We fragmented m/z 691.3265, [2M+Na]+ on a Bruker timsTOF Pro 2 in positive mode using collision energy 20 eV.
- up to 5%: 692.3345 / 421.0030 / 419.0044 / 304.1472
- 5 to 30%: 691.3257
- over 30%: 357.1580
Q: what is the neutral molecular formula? C21H22N2O2
Assigned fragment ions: 357.1580 C21H22N2NaO2+
